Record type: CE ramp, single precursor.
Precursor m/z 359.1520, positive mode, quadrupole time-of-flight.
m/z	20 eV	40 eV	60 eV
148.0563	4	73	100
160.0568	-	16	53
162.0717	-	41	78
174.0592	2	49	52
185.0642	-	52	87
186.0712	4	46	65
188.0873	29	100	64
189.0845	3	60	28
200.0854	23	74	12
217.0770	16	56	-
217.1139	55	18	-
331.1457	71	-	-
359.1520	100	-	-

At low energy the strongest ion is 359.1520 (C18H20FN4O3+), but at high energy 148.0563 (C9H7FN+) outgrows it.
{"adduct": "[M+H]+", "fragments": "188.0873 C12H11FN+, 186.0712 C12H9FN+, 162.0717 C10H9FN+, 160.0568 C10H7FN+, 148.0563 C9H7FN+", "formula": "C18H19FN4O3", "smiles": "O=C(c1cn(C2COCC2O)nn1)N1CC2(CCC2)c2c(F)cccc21"}
